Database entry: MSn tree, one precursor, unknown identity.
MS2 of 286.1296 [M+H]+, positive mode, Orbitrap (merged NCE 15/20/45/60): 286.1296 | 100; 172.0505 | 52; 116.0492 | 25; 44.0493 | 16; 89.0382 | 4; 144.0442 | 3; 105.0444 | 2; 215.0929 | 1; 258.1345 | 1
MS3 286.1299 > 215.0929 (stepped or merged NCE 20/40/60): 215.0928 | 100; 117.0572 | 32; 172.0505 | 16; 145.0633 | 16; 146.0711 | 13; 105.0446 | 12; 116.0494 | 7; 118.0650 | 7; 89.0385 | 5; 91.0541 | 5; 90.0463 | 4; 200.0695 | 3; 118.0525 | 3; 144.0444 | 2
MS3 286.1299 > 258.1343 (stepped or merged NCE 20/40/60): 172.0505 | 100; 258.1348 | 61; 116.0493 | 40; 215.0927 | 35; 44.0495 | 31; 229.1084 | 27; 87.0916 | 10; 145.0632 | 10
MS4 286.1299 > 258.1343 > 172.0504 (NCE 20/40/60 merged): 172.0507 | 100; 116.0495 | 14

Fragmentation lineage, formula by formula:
C14H16N5O2+ -(C3H5NO)-> C11H11N4O+
C14H16N5O2+ -(CO)-> C13H16N5O+ -(C4H10N2)-> C9H6N3O+
{"formula": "C14H15N5O2", "smiles": "O=C1CN(C(=O)c2cn[nH]c2-c2ccncc2)CCCN1", "name": "4-[3-(pyridin-4-yl)-1H-pyrazole-4-carbonyl]-1,4-diazepan-2-one"}
